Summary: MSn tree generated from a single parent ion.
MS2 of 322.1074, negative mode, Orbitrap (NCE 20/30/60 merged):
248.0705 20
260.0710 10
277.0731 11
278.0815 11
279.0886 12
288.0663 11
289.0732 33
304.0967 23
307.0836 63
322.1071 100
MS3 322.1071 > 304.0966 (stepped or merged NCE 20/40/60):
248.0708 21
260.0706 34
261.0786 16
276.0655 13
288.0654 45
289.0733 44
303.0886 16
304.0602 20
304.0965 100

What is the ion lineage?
C19H16NO4- -(H2O)-> C19H14NO3-
Precursor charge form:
[M]-
Deduce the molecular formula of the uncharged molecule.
C19H16NO4+
Putative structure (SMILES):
c12cc(O)c(OC)cc1-c1cc3ccc4c(c3c[n+]1CC2)OCO4
Which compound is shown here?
Groenlandicine
Genus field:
Coptis
